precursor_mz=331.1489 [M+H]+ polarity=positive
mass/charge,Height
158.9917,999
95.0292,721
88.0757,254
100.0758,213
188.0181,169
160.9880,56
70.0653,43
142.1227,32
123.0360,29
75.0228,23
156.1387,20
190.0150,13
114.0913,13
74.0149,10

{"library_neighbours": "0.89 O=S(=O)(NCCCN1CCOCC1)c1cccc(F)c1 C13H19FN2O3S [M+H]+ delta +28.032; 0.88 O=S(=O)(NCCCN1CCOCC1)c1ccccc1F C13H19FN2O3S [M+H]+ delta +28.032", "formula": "C15H23FN2O3S", "precursor_ion": "C15H24FN2O3S+", "fragments": "188.0181 C7H7FNO2S+, 158.9917 C6H4FO2S+, 100.0758 C5H10NO+, 95.0292 C6H4F+, 88.0757 C4H10NO+", "rdbe": "5", "smiles": "CC(C)C(CNS(=O)(=O)c1cccc(F)c1)N1CCOCC1", "instrument": "Bruker timsTOF Pro 2", "collision_energy": "40 eV", "ccs": "173.2"}
